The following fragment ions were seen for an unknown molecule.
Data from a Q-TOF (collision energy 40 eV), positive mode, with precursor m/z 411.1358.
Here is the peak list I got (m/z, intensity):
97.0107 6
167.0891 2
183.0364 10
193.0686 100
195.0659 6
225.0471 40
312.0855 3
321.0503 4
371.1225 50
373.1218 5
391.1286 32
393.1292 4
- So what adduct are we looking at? [M+H]+
- Write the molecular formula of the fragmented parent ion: C20H22F3N2O2S+
- Key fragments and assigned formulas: 371.1225 C20H20FN2O2S+, 225.0471 C10H7F2N2O2+, 193.0686 C11H13OS+
- Which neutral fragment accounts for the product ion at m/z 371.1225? F2H2
- Neutral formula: C20H21F3N2O2S
- Which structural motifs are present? amide, benzene ring, thiophene, trifluoromethyl
- Common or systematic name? N-[4-acetamido-2-(trifluoromethyl)phenyl]-4H,5H,6H,7H,8H,9H-cycloocta[b]thiophene-2-carboxamide
- Proposed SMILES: CC(=O)Nc1ccc(NC(=O)c2cc3c(s2)CCCCCC3)c(C(F)(F)F)c1
